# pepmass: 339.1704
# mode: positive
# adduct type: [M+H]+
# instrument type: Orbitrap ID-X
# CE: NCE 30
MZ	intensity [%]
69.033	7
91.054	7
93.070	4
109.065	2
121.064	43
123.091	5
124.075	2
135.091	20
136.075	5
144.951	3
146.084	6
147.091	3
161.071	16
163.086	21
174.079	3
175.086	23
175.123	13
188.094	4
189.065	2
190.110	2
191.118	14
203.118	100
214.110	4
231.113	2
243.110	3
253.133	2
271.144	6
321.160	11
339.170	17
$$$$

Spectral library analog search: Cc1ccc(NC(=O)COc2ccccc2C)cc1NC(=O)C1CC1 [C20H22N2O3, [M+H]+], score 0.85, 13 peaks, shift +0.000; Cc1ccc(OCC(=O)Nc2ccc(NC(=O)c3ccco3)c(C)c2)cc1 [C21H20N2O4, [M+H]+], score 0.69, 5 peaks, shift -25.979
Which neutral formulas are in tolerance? C11H24FN6O3P (-0.1 ppm), C20H22N2O3 (+0.2 ppm), C15H23ClN6O (+2.8 ppm); 22 CHNOPSFCl formulas within 5 ppm
What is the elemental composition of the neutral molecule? C20H22N2O3
What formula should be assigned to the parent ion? C20H23N2O3+
Connectivity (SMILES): Cc1cccc(OCC(=O)Nc2cccc(NC(=O)C3CC3)c2C)c1
